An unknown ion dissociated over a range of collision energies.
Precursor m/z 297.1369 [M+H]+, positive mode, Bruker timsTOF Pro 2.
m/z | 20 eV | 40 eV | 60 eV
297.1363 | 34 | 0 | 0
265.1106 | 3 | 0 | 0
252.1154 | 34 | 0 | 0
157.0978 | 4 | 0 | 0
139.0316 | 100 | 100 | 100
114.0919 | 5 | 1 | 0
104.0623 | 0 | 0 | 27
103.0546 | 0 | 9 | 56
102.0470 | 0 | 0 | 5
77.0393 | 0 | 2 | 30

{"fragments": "252.1154 C14H19ClNO+; 139.0316 C8H8Cl+; 104.0623 C8H8+; 103.0546 C8H7+; 77.0393 C6H5+", "formula": "C15H21ClN2O2", "smiles": "COCC1(C(N)=O)CCCN1Cc1ccc(Cl)cc1C"}
